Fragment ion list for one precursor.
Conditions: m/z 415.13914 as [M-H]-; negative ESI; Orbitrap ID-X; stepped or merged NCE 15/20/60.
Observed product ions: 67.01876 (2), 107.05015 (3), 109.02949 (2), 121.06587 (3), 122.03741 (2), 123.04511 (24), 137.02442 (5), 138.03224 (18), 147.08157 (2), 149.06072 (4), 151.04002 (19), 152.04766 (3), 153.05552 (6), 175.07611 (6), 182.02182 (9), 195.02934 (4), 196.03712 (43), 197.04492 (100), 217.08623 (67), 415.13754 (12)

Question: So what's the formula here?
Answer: C22H24O8
Question: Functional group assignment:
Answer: ester; ketone; phenol; alcohol; methoxy; benzene ring
Question: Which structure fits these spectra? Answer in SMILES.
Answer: CC=CC1=CC2=C(CO1)C(=O)C(C)(O)C(OC(=O)c1c(O)cc(OC)c(O)c1C)C2
